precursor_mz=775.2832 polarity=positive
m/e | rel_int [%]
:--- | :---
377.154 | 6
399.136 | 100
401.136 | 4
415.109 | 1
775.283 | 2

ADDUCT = [2M+Na]+
NEUTRAL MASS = 376.1457
FORMULA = C19H24N2O4S
INSTRUMENT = Bruker timsTOF Pro 2
COLLISION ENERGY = 20 eV
CCS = 257.5
